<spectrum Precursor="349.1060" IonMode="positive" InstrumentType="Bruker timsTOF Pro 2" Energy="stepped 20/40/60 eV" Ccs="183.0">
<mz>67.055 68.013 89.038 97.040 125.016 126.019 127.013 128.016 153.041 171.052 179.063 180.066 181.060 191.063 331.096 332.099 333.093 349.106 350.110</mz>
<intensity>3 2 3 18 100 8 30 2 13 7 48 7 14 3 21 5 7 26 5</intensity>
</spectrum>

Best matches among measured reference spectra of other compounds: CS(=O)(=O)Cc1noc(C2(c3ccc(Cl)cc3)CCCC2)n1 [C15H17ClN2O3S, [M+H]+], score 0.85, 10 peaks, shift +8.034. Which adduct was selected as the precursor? [M+H]+. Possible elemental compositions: C16H17ClN4O3 (-0.6 ppm), C10H17F4N4O3P (+3.7 ppm), C25H16S (+4.2 ppm), C14H16N6O3S (-5.0 ppm); 104 CHNOPSFCl formulas within 10 ppm. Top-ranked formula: C16H17ClN4O3. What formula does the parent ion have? C16H18ClN4O3+. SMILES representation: O=C(Cn1cc(C(=O)O)nn1)NC1(c2cccc(Cl)c2)CCCC1.
